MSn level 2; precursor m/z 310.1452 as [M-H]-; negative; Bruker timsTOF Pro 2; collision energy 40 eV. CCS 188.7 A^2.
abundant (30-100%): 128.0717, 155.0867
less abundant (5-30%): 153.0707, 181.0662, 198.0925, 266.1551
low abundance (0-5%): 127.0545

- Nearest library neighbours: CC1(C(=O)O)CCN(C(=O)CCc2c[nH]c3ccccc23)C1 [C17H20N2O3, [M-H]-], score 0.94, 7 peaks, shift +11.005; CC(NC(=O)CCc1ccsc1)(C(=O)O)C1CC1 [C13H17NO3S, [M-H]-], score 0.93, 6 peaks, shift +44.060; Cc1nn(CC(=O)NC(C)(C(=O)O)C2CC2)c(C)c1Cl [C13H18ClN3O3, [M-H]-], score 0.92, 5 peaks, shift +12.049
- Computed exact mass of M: 311.1521
- Possible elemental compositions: C19H21NO3 (+1.1 ppm), C9H22FN7O2S (-4.8 ppm), C15H17N7O (+9.7 ppm); 29 CHNOPSFCl formulas within 10 ppm
- Which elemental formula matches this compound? C19H21NO3
- Parent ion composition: C19H20NO3-
- Major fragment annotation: 266.1551 C18H20NO-, 198.0925 C13H12NO-, 181.0662 C13H9O-, 155.0867 C12H11-, 128.0717 C6H10NO2-
- What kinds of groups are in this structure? carboxylic acid; amide; benzene ring; piperidine
- Which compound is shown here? 1-[3-(naphthalen-2-yl)propanoyl]piperidine-3-carboxylic acid
- Best-matching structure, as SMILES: O=C(O)C1CCCN(C(=O)CCc2ccc3ccccc3c2)C1
